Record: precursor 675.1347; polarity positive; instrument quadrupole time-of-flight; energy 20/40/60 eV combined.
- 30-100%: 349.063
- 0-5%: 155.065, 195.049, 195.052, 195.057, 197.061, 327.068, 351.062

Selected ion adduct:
[2M+Na]+
Which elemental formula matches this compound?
C17H14N2O3S
Substructures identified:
carboxylic acid; amide; benzene ring; pyridine; thiophene
What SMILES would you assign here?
O=C(O)CC(NC(=O)c1ccc2ncccc2c1)c1cccs1
